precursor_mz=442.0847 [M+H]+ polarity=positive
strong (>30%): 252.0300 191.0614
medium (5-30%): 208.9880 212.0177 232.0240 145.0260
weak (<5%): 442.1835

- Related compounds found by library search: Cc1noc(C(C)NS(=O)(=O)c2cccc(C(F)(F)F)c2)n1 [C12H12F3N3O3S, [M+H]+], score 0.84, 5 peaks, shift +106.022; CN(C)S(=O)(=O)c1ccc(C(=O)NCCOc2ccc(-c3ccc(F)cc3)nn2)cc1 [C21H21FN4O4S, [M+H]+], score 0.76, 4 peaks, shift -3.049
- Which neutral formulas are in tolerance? C12H24FNO11S2 (-0.1 ppm), C19H15F4N3O3S (+0.9 ppm), C16H22ClF6NS2 (-2.8 ppm); 150 CHNOPSFCl formulas within 5 ppm
- Give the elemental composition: C19H15F4N3O3S
- Calculate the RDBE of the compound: 12
- Any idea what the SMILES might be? O=S(=O)(NCCOc1ccc(-c2ccc(F)cc2)nn1)c1ccccc1C(F)(F)F
- Instrument: Orbitrap ID-X
- CE: NCE 30
